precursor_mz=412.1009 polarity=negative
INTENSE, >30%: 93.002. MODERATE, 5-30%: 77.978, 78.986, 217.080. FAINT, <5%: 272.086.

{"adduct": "[M+HCOO]-", "neutral_mass": "367.1024", "candidate_formulas": "C16H21N3O3S2 (+0.7 ppm), C15H24Cl2FN3S (-6.8 ppm), C8H24Cl2N7O3P (-7.7 ppm), C11H19FN5O6P (-8.2 ppm); 114 CHNOPSFCl formulas within 10 ppm", "formula": "C16H21N3O3S2", "fragments": "93.002 C2H5O2S-; 78.986 CH3O2S-; 77.978 CH2O2S-", "rdbe": "8", "smiles": "CS(=O)(=O)CCNC(=O)N1CCC(c2nc3ccccc3s2)CC1", "instrument": "Bruker timsTOF Pro 2", "collision_energy": "40 eV", "ccs": "203.1"}
